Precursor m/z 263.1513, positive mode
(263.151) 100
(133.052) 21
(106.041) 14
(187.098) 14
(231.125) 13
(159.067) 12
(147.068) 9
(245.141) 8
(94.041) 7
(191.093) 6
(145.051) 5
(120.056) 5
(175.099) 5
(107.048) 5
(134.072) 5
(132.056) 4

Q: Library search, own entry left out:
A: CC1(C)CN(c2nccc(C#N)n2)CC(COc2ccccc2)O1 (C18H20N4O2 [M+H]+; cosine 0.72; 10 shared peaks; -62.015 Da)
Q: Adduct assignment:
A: [M+H]+
Q: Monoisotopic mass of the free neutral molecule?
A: 262.1430
Q: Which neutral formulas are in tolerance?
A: C10H19FN4O3 (-0.4 ppm), C11H23N2O3P (-2.3 ppm), C12H23ClN2O2 (-3.0 ppm), C13H18N4O2 (+4.0 ppm), C13H26OS2 (+5.8 ppm); 10 CHNOPSFCl formulas within 10 ppm
Q: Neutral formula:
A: C13H18N4O2
Q: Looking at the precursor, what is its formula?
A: C13H19N4O2+
Q: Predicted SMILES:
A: COCC1CN(c2cnc(C#N)cn2)CC(C)(C)O1
Q: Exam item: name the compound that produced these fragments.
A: 5-[6-(methoxymethyl)-2,2-dimethylmorpholin-4-yl]pyrazine-2-carbonitrile
Q: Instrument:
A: Bruker timsTOF Pro 2
Q: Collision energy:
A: 20/40/60 eV combined
